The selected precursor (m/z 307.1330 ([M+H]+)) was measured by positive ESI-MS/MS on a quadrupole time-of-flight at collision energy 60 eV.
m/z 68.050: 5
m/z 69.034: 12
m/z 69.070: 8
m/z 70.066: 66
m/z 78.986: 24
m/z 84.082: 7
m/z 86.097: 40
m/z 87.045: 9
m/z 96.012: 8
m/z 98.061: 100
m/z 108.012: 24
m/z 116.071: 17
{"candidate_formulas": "C12H22N2O5S (+2.6 ppm), C9H21ClF2N4O3 (-4.3 ppm), C8H16ClFN10 (+8.3 ppm), C7H20F2N6O3S (-9.3 ppm); 43 CHNOPSFCl formulas within 10 ppm", "formula": "C12H22N2O5S", "precursor_ion": "C12H23N2O5S+", "diagnostic_ions": "86.097 = leucine/isoleucine immonium, 70.066 = pyrrolinium (proline/pyrrolidine immonium)", "smiles": "CCC(C)C(NS(C)(=O)=O)C(=O)N1CCC(C(=O)O)C1"}
